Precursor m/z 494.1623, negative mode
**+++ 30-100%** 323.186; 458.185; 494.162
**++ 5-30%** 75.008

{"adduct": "[M+Cl]-", "formula": "C22H29N5O4S", "fragments": "458.185 C22H28N5O4S-", "smiles": "CCNC(=O)Nc1ccc(-c2nc(N3CCOCC3C)c3c(n2)C(C)(C)S(=O)(=O)C3)cc1", "instrument": "Orbitrap ID-X, MSn scans merged into one pseudo-MS2", "collision_energy": "merged NCE 15/20/40/60"}
